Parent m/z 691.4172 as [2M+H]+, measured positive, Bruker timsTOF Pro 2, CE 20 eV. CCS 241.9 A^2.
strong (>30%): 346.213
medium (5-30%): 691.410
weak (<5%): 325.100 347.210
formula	C19H27N3O3
precursor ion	C38H55N6O6+
fragments	346.213 C19H28N3O3+
